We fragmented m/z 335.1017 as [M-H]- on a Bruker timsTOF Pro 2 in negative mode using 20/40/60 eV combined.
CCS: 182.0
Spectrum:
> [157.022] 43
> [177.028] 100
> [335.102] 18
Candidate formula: C17H15F3N2O2. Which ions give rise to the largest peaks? 177.028 C6H4F3N2O-; 157.022 C6H3F2N2O-. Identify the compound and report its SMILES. O=C(Cc1ccc2c(c1)CCC2)Nc1cc(C(F)(F)F)c[nH]c1=O.
